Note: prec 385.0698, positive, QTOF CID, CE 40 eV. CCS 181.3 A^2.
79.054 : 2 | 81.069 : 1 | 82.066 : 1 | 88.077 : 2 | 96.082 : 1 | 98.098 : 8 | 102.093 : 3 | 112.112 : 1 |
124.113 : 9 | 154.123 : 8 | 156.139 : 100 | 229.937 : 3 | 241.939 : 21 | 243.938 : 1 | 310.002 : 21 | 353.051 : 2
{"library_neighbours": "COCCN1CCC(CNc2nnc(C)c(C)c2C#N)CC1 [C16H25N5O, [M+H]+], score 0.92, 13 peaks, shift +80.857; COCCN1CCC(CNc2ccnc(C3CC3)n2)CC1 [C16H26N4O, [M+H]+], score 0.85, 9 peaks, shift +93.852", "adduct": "[M+H]+", "neutral_mass": "384.0619", "formula": "C15H21BrN4OS", "precursor_ion": "C15H22BrN4OS+", "fragments": "310.002 C12H13BrN3S+; 241.939 C7H5BrN3S+; 156.139 C9H18NO+; 124.113 C8H14N+; 98.098 C6H12N+", "smiles": "COCCN1CCC(CNc2ncnc3cc(Br)sc23)CC1"}
